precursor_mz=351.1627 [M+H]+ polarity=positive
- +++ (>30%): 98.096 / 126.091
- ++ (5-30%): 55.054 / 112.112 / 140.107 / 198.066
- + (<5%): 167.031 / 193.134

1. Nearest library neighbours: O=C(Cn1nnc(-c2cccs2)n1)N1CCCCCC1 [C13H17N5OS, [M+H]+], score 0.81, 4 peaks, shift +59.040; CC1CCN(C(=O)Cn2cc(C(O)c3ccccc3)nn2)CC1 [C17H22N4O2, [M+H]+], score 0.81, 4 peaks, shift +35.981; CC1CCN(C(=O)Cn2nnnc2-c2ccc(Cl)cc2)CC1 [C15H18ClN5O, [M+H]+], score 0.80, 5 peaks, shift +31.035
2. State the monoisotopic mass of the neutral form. 350.1554
3. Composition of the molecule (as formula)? C17H20F2N4O2
4. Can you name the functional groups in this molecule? amide, benzene ring, piperidine, aryl fluoride
5. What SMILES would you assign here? CC1CCCCN1C(=O)Cn1cc(COc2cc(F)cc(F)c2)nn1
6. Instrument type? Orbitrap ID-X
7. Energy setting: NCE 30%
